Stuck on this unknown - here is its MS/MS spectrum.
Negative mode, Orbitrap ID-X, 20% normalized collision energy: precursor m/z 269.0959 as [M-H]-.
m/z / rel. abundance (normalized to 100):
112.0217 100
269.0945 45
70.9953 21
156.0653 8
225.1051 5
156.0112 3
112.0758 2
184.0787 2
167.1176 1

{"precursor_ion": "C12H17N2O3S-", "formula": "C12H18N2O3S", "smiles": "CCC(C)C(NC(=O)c1sc(C)nc1C)C(=O)O"}
